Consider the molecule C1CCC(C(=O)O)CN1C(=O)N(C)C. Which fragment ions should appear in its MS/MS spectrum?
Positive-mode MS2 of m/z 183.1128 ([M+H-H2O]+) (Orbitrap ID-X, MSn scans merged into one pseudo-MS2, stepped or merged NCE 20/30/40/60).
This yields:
# big peaks [30-100%]
72.0441 / 183.1128
# mid-size peaks [5-30%]
58.0649 / 67.0541 / 110.0599 / 155.1178
# small peaks [0-5%]
44.0493 / 56.0130 / 101.0708 / 127.0501
